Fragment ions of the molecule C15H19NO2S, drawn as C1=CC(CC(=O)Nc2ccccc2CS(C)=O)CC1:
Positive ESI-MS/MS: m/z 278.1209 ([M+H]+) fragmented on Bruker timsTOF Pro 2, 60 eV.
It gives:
-----
77.0400 13
78.0351 2
79.0557 13
91.0551 3
106.0662 100
130.0658 2
-----
CCS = 161.6
